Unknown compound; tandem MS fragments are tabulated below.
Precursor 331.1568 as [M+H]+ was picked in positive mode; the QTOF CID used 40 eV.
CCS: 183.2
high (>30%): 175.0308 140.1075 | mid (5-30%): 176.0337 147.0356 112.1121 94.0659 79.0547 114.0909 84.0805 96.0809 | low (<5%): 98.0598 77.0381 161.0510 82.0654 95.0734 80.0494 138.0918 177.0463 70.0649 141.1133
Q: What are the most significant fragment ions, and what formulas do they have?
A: 175.0308 C9H4FN2O+; 147.0356 C8H4FN2+; 140.1075 C8H14NO+
Q: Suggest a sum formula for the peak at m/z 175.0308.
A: C9H4FN2O+
Q: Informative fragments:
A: 77.0381 = phenyl
Q: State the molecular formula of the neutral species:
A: C17H19FN4O2
Q: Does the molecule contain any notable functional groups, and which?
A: amide; tertiary amine; benzene ring; morpholine; aryl fluoride
Q: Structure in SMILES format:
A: O=C(NCC1CN(C2CC2)CCO1)c1cc2nccnc2cc1F
